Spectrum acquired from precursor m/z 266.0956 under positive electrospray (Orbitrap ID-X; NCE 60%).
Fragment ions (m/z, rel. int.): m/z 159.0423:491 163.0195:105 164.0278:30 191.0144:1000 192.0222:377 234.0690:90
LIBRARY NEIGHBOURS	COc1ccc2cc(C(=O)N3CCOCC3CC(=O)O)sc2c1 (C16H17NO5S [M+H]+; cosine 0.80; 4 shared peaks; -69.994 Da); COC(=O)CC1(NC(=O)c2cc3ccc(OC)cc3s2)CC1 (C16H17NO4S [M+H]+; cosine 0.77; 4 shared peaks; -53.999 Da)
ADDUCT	[M+H]+
NEUTRAL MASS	265.0885
FORMULA	C12H15N3O2S
FRAGMENTS	192.0222 C8H6N3OS+, 191.0144 C8H5N3OS+, 159.0423 C8H5N3O+
GROUPS	methoxy; carbamate; thioether; benzene ring; imidazole
SMILES	S(CCC)c1ccc2nc(NC(=O)OC)[nH]c2c1
NAME	albendazole
